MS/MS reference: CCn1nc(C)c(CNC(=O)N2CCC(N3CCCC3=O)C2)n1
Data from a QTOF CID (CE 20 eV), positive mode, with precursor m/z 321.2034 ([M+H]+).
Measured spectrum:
Strong (over 30%) | 155.119 [C8H15N2O+]
Medium (5 to 30%) | 124.088 [C6H10N3+], 181.098 [C9H13N2O2+]
Weak (up to 5%) | 278.198 [C14H24N5O+], 321.205 [C15H25N6O2+]
